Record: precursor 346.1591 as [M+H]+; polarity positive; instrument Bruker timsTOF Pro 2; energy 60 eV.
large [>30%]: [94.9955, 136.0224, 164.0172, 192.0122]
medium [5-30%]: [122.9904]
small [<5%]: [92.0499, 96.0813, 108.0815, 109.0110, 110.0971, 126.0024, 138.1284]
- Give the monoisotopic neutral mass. 345.1511
- What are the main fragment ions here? 192.0122 C9H6NO2S+, 164.0172 C8H6NOS+, 136.0224 C7H6NS+
- Looking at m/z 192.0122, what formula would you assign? C9H6NO2S+
- From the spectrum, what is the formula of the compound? C18H23N3O2S
- Structure, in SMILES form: Cc1nc(-c2cc(C(=O)N3CCC4(CCN(C)CC4)C3)co2)cs1
- Which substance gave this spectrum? 8-methyl-2-[5-(2-methyl-1,3-thiazol-4-yl)furan-3-carbonyl]-2,8-diazaspiro[4.5]decane
